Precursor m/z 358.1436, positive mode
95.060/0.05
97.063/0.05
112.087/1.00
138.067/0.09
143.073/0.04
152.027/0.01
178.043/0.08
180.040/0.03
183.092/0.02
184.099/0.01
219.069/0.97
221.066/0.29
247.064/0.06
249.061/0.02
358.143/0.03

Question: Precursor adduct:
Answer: [M+H]+
Question: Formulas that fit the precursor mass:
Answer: C12H24FN3O6S (-1.9 ppm), C18H20ClN5O (+1.9 ppm), C13H20FN7O2S (-5.6 ppm), C17H24ClNO5 (+5.7 ppm); 72 CHNOPSFCl formulas within 10 ppm
Question: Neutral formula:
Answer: C18H20ClN5O
Question: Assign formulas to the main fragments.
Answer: 247.064 C13H12ClN2O+, 219.069 C12H12ClN2+, 138.067 C6H8N3O+, 112.087 C5H10N3+, 95.060 C5H7N2+
Question: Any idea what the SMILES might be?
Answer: Cc1cc(NC(=O)Cc2c(C)nn(-c3ccc(Cl)cc3)c2C)n(C)n1
Question: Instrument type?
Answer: Bruker timsTOF Pro 2
Question: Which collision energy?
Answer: 40 eV
Question: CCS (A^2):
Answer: 193.9
